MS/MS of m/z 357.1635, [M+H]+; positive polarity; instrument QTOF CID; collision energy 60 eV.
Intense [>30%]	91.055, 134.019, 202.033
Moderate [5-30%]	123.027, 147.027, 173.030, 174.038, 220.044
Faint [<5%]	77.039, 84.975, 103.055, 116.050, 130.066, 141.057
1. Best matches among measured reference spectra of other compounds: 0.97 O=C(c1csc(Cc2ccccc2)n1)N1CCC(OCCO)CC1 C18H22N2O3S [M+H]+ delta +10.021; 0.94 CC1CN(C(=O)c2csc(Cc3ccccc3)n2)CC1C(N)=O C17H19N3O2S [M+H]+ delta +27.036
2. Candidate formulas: C20H24N2O2S (+1.1 ppm), C18H29O3PS (-3.6 ppm), C12H25FN4O5S (+9.1 ppm); 71 CHNOPSFCl formulas within 10 ppm
3. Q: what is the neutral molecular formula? C20H24N2O2S
4. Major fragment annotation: 202.033 C11H8NOS+; 174.038 C10H8NS+; 91.055 C7H7+
5. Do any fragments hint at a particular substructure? 91.055 = benzyl/tropylium
6. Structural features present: amide, benzene ring, piperidine, thiazole
7. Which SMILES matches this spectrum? O=C(c1csc(Cc2ccccc2)n1)N1CCC(C2CCCO2)CC1
8. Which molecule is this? 1-(2-benzyl-1,3-thiazole-4-carbonyl)-4-(oxolan-2-yl)piperidine
